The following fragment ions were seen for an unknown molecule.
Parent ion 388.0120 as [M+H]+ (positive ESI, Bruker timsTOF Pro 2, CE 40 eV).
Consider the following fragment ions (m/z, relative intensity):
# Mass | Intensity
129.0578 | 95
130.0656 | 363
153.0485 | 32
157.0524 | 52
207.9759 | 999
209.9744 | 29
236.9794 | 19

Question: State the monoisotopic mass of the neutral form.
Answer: 387.0041
Question: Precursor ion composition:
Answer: C17H15BrN3OS+
Question: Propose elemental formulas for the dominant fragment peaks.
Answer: 207.9759 C9H7BrN+, 157.0524 C10H7NO+, 153.0485 C7H9N2S+, 130.0656 C9H8N+, 129.0578 C9H7N+
Question: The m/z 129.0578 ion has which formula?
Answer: C9H7N+
Question: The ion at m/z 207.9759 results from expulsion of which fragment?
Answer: C8H8N2OS
Question: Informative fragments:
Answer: 130.0656 = indolylmethyl (quinolinium)
Question: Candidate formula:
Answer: C17H14BrN3OS
Question: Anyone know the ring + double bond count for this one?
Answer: 12
Question: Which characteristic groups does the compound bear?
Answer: amide, nitrile, benzene ring, indole, thiophene, aryl bromide
Question: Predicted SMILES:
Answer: CCc1cc(C#N)c(NC(=O)Cc2c[nH]c3cc(Br)ccc23)s1
